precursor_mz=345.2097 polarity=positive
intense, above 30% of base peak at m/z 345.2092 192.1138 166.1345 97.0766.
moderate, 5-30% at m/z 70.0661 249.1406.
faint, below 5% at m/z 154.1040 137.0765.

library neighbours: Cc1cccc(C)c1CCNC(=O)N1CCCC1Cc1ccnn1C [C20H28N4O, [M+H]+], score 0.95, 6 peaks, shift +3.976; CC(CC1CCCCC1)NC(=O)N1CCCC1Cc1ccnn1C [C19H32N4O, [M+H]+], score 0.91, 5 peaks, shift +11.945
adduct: [M+H]+
formula: C19H25FN4O
fragments: 249.1406 C14H18FN2O+, 192.1138 C10H14N3O+, 97.0766 C5H9N2+, 70.0661 C4H8N+
rdbe: 9
smiles: CC(Cc1ccccc1F)NC(=O)N1CCCC1Cc1ccnn1C
instrument: Bruker timsTOF Pro 2
collision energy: 20 eV
ccs: 178.5
